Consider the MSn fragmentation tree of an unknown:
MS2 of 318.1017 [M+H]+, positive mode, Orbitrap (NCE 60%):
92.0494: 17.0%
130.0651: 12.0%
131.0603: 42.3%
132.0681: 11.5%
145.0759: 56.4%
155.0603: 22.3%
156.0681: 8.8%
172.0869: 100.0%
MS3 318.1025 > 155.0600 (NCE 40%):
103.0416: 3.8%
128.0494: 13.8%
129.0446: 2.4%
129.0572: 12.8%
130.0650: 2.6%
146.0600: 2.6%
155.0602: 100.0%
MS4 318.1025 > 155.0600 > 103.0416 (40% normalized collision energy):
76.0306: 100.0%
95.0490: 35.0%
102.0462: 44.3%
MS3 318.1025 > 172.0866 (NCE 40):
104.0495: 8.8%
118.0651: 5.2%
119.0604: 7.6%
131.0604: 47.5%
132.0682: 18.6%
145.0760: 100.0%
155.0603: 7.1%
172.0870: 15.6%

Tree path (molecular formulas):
C14H16N5O2S+ -(C4H6N2O2S)-> C10H10N3+
Formula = C14H15N5O2S
Smiles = Cc1cc(NS(=O)(=O)c2cnn(C)c2)n(-c2ccccc2)n1
